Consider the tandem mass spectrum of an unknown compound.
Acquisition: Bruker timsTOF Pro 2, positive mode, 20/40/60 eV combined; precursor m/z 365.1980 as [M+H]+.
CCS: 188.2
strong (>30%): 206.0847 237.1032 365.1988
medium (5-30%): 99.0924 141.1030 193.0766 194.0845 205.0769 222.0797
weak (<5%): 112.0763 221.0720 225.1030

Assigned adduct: [M+H]+. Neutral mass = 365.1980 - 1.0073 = 364.1907 Da.
10 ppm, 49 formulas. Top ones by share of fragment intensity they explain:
C12H26FN8O2P +1.9 ppm, 61%
C21H24N4O2 +2.2 ppm, 100%
C13H25F5N4O2 +2.6 ppm, 86%
C11H22F2N10O2 +3.3 ppm, 61%
C14H21FN10O +6.4 ppm, 92%
The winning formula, C21H24N4O2, shows a +2.2 ppm deviation and RDBE 12.
MS2 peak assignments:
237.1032 C15H13N2O+, loss of C6H12N2O
222.0797 C14H10N2O+, loss of C7H15N2O
206.0847 C14H10N2+, loss of C7H15N2O2
194.0845 C13H10N2+, loss of C8H15N2O2
193.0766 C13H9N2+, loss of C8H16N2O2
141.1030 C7H13N2O+, loss of C14H12N2O
99.0924 C5H11N2+, loss of C16H14N2O2
Cleavage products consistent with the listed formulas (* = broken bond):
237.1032 *Cc1nc2ccccc2n1-c1ccc(OC)cc1
222.0797 *c1nc2ccccc2n1-c1ccc(OC)cc1
206.0847 *Cc1nc2ccccc2n1-c1ccc(*)cc1
194.0845 *c1ccc(-n2c(*)nc3ccccc32)cc1
Pretty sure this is COc1ccc(-n2c(CN3CCN(C(C)=O)CC3)nc3ccccc32)cc1 - formula checks out as C21H24N4O2.
